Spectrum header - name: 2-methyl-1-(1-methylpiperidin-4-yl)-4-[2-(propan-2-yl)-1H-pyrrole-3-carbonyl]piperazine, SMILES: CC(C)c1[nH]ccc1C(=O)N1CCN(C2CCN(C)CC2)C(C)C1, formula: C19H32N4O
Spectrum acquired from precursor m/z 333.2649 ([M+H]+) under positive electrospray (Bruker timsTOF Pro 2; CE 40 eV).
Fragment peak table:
above 30% of base peak | 136.076 / 98.097
5-30% | 108.081
below 5% | 93.058 / 198.197 / 121.053 / 80.051 / 70.066
Collision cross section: 180.8
